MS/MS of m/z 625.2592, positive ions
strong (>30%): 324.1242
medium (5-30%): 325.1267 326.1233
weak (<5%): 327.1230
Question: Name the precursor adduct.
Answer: [2M+Na]+
Question: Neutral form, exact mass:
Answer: 301.1348
Question: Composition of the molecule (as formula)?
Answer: C14H23NO4S
Question: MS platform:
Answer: Bruker timsTOF Pro 2
Question: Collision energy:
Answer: 20/40/60 eV combined
Question: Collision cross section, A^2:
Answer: 253.7
